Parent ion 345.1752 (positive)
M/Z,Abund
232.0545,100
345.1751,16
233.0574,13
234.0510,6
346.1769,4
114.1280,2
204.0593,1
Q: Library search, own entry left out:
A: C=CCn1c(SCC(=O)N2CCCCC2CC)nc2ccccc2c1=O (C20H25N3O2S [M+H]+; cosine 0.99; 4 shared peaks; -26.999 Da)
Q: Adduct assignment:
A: [M+H]+
Q: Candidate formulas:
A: C15H25FN4O2S (-0.9 ppm), C10H26ClFN8S (+1.6 ppm), C18H24N4OS (+2.4 ppm); 49 CHNOPSFCl formulas within 10 ppm
Q: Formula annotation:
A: C18H24N4OS
Q: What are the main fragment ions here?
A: 232.0545 C11H10N3OS+
Q: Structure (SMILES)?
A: Cc1ccccc1-n1cnnc1SCC(=O)N1CC(C)CC(C)C1
Q: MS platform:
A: Bruker timsTOF Pro 2
Q: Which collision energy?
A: 20 eV
Q: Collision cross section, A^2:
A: 184.8
